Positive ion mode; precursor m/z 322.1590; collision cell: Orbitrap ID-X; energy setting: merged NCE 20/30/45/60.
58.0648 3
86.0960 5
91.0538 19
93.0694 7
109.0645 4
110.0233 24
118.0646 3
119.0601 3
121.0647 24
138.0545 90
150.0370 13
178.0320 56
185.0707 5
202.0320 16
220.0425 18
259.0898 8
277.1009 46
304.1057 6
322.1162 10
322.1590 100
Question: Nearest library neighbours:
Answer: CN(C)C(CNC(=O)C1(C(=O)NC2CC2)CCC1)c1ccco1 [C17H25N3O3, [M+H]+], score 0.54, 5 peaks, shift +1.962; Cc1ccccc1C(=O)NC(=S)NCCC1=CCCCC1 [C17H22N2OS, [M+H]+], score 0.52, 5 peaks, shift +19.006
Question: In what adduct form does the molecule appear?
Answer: [M+H]+
Question: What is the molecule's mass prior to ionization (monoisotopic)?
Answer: 321.1511
Question: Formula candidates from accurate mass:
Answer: C14H17F2N7 (+1.2 ppm), C16H23N3O2S (+1.9 ppm), C11H18F3N7O (-2.4 ppm), C13H21F6NO (-3.1 ppm); 16 CHNOPSFCl formulas within 5 ppm
Question: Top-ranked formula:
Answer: C16H23N3O2S
Question: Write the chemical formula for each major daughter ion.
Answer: 277.1009 C14H17N2O2S+; 178.0320 C9H8NOS+; 138.0545 C7H8NO2+; 110.0233 C5H4NO2+; 91.0538 C7H7+
Question: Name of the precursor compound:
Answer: N-[3-(dimethylamino)propyl]-2-(6-methyl-3-oxo-3,4-dihydro-2H-1,4-benzothiazin-2-yl)acetamide
Question: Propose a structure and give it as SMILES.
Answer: Cc1ccc2c(c1)NC(=O)C(CC(=O)NCCCN(C)C)S2
